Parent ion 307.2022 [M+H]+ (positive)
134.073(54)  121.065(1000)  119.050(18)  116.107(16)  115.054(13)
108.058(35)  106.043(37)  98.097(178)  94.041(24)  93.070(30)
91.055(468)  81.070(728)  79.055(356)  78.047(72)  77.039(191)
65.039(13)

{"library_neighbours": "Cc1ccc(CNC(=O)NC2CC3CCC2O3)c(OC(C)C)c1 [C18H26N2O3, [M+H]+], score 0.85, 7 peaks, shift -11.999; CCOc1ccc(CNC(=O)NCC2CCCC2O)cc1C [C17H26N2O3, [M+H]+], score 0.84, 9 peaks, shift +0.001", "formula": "C17H26N2O3", "diagnostic_ions": "91.055 = benzyl/tropylium, 77.039 = phenyl", "smiles": "COc1cccc(CC(C)NC(=O)NCC2CCCC2O)c1", "instrument": "Bruker timsTOF Pro 2", "collision_energy": "60 eV", "ccs": "168.5"}
